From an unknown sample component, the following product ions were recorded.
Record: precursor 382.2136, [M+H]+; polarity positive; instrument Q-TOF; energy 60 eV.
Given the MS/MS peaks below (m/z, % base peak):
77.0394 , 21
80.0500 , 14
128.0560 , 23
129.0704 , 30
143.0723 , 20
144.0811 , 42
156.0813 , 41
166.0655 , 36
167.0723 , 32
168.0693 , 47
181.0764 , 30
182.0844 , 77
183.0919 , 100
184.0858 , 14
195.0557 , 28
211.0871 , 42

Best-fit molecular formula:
C22H27N3O3
Structure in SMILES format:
CC1(C)CN(C(=O)c2cnn(-c3ccccc3)c2C2CC2)CC2(CCOC2)O1
